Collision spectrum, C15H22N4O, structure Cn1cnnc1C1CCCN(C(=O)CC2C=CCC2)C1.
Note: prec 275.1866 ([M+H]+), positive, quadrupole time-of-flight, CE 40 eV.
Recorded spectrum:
67.055, 4% C5H7+ / 97.064, 3% C6H9O+ / 98.072, 5% C4H8N3+ / 110.072, 8% C5H8N3+ / 138.103, 100% C7H12N3+ / 150.103, 7% C8H12N3+ / 167.129, 40% C8H15N4+
CCS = 165.3
